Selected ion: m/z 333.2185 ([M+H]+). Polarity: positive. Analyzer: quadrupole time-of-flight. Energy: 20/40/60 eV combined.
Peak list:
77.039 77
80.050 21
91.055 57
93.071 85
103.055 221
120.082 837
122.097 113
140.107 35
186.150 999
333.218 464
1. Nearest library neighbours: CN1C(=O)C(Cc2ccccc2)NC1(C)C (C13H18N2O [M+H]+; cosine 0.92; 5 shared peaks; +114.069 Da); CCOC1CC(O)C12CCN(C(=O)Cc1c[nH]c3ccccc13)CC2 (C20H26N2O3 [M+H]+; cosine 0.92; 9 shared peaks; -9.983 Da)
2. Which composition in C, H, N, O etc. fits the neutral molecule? C19H28N2O3
3. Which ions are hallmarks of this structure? 120.082 = phenylalanine immonium; 91.055 = benzyl/tropylium; 77.039 = phenyl
4. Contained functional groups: amide; alcohol; primary amine; benzene ring; piperidine
5. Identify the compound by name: (2S)-2-amino-1-{1-ethoxy-3-hydroxy-7-azaspiro[3.5]nonan-7-yl}-3-phenylpropan-1-one
6. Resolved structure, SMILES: CCOC1CC(O)C12CCN(C(=O)C(N)Cc1ccccc1)CC2
